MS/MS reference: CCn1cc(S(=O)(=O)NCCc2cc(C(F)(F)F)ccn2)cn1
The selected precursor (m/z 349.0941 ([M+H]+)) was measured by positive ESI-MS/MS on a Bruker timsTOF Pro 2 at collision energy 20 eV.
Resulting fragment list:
- [253.0260, 100.0] (C8H8F3N2O2S+)
- [349.0943, 54.3] (C13H16F3N4O2S+)
- [97.0768, 23.4] (C5H9N2+)
- [159.0228, 8.0]
- [174.0533, 3.9] (C8H7F3N+)
- [187.0484, 2.5] (C8H6F3N2+)
